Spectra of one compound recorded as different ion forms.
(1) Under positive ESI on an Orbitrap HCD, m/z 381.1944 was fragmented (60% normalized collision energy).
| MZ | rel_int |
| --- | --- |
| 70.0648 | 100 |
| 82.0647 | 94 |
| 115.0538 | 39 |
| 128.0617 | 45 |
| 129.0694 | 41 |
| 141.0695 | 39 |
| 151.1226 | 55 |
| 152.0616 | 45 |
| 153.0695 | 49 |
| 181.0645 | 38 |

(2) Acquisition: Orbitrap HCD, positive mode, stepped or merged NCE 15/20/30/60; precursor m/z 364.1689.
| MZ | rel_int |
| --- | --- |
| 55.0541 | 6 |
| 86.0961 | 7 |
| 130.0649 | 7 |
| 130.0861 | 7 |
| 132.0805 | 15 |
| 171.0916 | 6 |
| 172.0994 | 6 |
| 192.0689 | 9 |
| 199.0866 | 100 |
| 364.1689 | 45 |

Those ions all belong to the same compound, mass 363.1606 from 381.1944 as [M+NH4]+, 363.1616 from 364.1689 as [M+H]+.
- What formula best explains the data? C18H25N3O3S
- Fragment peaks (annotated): from the [M+NH4]+ precursor, 82.0647 C5H8N+
- SMILES: Cc1ccccc1-n1ncc(C(=O)N(C)CC(C)(C)S(C)(=O)=O)c1C
